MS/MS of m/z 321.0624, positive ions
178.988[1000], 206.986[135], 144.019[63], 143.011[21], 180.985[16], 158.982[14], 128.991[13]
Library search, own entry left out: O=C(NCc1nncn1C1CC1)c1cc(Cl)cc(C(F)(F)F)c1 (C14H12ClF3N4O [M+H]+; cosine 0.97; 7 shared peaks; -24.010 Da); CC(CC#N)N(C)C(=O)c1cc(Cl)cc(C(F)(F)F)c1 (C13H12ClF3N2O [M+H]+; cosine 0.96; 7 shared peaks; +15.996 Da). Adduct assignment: [M+H]+. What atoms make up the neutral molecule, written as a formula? C13H12ClF3N2O2. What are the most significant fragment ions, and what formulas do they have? 178.988 C7H3ClF3+; 144.019 C7H3F3+. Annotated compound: 1-[3-chloro-5-(trifluoromethyl)benzoyl]pyrrolidine-3-carboxamide. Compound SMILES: O=C(N)C1CCN(C(=O)c2cc(Cl)cc(C(F)(F)F)c2)C1. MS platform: Bruker timsTOF Pro 2. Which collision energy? 60 eV. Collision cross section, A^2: 168.6.
